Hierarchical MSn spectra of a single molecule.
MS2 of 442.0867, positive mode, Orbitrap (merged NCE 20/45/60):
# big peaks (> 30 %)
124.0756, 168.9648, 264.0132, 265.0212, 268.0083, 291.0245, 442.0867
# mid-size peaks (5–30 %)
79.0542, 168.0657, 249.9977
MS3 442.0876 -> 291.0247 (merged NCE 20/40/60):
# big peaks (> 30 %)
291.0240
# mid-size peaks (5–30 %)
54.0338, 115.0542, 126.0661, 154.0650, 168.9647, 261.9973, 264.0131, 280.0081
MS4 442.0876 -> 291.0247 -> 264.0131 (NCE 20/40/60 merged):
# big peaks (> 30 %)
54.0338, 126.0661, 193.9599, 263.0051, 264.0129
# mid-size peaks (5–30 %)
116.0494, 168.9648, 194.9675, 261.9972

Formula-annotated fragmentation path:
C20H21BrN5O2+ -(C8H9NO2)-> C12H12BrN4+ -(CHN)-> C11H11BrN3+
- Adduct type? [M+H]+
- Give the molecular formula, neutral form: C20H20BrN5O2
- What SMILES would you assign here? O=C(c1noc2c1CCCC2)N1CCn2c(Cc3cccc(Br)c3)nnc2C1
